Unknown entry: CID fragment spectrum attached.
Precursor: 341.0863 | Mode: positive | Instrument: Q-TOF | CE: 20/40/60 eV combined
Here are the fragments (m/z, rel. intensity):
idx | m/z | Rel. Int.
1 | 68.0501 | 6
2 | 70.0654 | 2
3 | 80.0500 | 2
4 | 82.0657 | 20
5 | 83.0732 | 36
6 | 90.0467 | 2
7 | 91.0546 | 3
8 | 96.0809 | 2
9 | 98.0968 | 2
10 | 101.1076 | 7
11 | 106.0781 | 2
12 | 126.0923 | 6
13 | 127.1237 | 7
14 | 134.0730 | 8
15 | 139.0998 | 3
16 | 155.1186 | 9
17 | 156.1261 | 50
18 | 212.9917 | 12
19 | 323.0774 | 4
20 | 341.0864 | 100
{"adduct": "[M+H]+", "formula": "C15H21BrN2O2", "groups": "amide, primary amine, benzene ring, pyrrolidine, aryl bromide", "smiles": "Cc1ccc(OC(C)C(=O)N2CCC(CN)C2)c(Br)c1", "name": "1-[3-(aminomethyl)pyrrolidin-1-yl]-2-(2-bromo-4-methylphenoxy)propan-1-one"}
